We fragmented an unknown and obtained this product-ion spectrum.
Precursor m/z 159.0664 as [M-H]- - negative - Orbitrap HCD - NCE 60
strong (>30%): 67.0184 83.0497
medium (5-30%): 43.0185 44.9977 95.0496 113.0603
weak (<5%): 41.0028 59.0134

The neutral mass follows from [M-H]- as 159.0664 + 1.0073 = 160.0737 Da.
No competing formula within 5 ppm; C7H12O4 fits at +0.7 ppm with RDBE 2.
Proposed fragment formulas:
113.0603 C6H9O2-, loss of formic acid (or H2O + CO) (CH2O2)
95.0496 C6H7O-, loss of CH4O3
83.0497 C5H7O-, loss of C2H4O3
67.0184 C4H3O-, loss of C3H8O3
44.9977 CHO2-, loss of C6H10O2
43.0185 C2H3O-, loss of C5H8O3
41.0028 C2HO-, loss of C5H10O3
Each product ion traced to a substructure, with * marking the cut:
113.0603 *C(O)C1CCOCC1
95.0496 *C(*)C1CCOCC1
83.0497 *C1CCOCC1
Top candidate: 2-hydroxy-2-(oxan-4-yl)acetic acid, C7H12O4, SMILES O=C(O)C(O)C1CCOCC1
